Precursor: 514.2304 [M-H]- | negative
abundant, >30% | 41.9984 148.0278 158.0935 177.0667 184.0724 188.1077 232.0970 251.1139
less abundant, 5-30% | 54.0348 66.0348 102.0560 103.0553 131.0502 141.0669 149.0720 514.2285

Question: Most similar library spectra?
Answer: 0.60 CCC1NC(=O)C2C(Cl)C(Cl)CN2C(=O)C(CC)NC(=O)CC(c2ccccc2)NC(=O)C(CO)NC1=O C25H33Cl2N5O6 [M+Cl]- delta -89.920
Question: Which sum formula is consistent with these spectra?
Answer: C25H33N5O7
Question: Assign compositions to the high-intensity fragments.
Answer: 232.0970 C13H14NO3-; 188.1077 C12H14NO-; 184.0724 C7H10N3O3-; 177.0667 C9H9N2O2-; 158.0935 C6H12N3O2-; 149.0720 C8H9N2O-; 148.0278 C7H4N2O2-; 41.9984 CNO-
Question: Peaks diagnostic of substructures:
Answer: 41.9984 = cyanate
Question: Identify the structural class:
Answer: Hybrid peptides
Question: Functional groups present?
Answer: carboxylic acid; amide; alcohol; benzene ring
Question: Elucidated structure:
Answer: CCC(NC(=O)CC(NC(=O)C(CO)NC(=O)C(CC)NC(=O)c1ccc[nH]1)c1ccccc1)C(=O)O
Question: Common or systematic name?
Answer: Asterinin D
Question: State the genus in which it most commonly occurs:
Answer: Aster
Question: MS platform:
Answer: Orbitrap ID-X, MSn scans merged into one pseudo-MS2
Question: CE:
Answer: stepped or merged NCE 20/40/45/60
